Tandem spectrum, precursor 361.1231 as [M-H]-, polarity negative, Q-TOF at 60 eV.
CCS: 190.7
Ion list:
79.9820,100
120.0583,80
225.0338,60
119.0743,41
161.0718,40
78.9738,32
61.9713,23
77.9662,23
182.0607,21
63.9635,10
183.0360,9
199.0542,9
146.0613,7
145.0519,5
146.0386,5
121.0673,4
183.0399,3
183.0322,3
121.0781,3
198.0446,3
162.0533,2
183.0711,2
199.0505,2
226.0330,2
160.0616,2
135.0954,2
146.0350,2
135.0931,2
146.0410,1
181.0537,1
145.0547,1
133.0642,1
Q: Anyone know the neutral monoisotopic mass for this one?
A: 362.1300
Q: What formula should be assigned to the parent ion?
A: C18H21N2O4S-
Q: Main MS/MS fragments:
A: 225.0338 C9H9N2O3S-; 120.0583 C8H8O-; 79.9820 H2NO2S-
Q: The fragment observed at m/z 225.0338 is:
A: C9H9N2O3S-
Q: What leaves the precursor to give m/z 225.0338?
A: C9H12O
Q: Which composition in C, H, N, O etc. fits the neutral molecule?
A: C18H22N2O4S
Q: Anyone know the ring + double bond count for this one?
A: 9
Q: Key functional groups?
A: amide; methoxy; sulfonamide; benzene ring
Q: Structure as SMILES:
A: c1(S(N)(=O)=O)cc(C)c(C)c(NC(=O)Cc2cc(C)ccc2OC)c1
